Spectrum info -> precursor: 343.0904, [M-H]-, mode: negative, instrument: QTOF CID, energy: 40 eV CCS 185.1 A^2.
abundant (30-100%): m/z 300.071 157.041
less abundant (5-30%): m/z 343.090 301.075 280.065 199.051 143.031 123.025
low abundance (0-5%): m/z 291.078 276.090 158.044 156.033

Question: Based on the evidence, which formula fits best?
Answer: C18H14F2N2O3
Question: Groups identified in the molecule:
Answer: amide, benzene ring
Question: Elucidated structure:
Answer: Cc1ncc(-c2ccc(NC(=O)c3ccc(OC(F)F)cc3)cc2)o1
